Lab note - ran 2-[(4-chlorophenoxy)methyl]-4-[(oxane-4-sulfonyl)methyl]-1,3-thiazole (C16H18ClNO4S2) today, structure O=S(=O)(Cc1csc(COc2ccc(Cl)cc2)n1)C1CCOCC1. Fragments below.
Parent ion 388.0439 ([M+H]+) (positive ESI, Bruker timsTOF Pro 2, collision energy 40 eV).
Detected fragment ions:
+++ [above 30% of base peak] at m/z 111.0144 [C5H5NS+] 112.0224 [C5H6NS+] 238.0094 [C11H9ClNOS+].
++ [5-30%] at m/z 83.0503 [C5H7O+] 110.0065 [C5H4NS+] 141.0114 [C7H6ClO+] 203.0402 210.0147 [C10H9ClNS+].
